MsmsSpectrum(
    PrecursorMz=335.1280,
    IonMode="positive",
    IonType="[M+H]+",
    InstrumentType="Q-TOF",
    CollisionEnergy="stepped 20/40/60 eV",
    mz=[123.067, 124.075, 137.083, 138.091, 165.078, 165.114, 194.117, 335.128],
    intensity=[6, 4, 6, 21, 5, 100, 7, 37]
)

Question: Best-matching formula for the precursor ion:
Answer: C16H20ClN4O2+
Question: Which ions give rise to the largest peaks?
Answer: 165.114 C8H13N4+, 165.078 C7H9N4O+, 137.083 C6H9N4+, 123.067 C5H7N4+
Question: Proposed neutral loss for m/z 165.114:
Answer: C8H7ClO2
Question: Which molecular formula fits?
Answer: C16H19ClN4O2
Question: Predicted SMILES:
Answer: Cc1ccc(Cl)c(OC(C)C(=O)Nc2nnc3n2CCCC3)c1
